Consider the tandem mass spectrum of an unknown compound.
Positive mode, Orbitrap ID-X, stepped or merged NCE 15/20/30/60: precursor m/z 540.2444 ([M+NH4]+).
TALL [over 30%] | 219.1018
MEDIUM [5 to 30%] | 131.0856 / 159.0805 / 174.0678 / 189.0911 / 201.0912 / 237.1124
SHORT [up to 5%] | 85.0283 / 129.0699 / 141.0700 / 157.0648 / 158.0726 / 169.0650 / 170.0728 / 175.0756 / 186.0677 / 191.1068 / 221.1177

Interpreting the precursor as [M+NH4]+ gives M = 540.2444 - 18.0338, i.e. 522.2106 Da.
Note: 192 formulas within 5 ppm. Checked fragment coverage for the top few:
C22H31ClN8O5 0.0 ppm, 100%
C27H38O6S2 -0.8 ppm, 100%
C26H34O11 +0.9 ppm, 100%
Candidate C26H34O11 preferred (+0.9 ppm, RDBE 10); candidates such as C27H38O6S2 achieve the same coverage only with more heteroatom kinds.
Explaining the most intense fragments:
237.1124 C13H17O4+, loss of C13H21NO7
219.1018 C13H15O3+, loss of C13H23NO8
201.0912 C13H13O2+, loss of C13H25NO9
189.0911 C12H13O2+, loss of C14H25NO9
174.0678 C11H10O2+, loss of C15H28NO9
159.0805 C11H11O+, loss of C15H27NO10
157.0648 C11H9O+, loss of C15H29NO10
Fragments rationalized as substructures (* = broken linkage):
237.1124 *OCC1C(CO)Cc2cc(OC)c(O)cc2C1*
219.1018 *CC1C(CO)Cc2cc(OC)c(O)cc2C1*
It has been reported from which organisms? Sedum sarmentosum, Eucalyptus globulus and others
Pretty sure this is Isolariciresinol 9'-O-glucoside, C26H34O11, SMILES COc1cc(C2c3cc(O)c(OC)cc3CC(CO)C2COC2OC(CO)C(O)C(O)C2O)ccc1O.
Stereochemistry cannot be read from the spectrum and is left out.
